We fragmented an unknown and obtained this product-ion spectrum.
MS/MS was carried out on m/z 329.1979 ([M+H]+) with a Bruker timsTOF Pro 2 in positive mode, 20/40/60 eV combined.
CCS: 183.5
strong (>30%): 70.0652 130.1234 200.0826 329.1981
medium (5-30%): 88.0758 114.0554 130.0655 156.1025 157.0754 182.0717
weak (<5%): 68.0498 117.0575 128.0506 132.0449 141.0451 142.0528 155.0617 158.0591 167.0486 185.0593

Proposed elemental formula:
C18H24N4O2
Write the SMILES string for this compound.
CC(C)OC1CCN(C(=O)Nc2nn(C)cc2-c2ccccc2)C1
